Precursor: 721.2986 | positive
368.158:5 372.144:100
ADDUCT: [2M+Na]+
FORMULA: C19H19N5O2
FRAGMENTS: 372.144 C19H19N5NaO2+
RDBE: 13
INSTRUMENT: Bruker timsTOF Pro 2
COLLISION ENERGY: 20 eV
CCS: 264.2
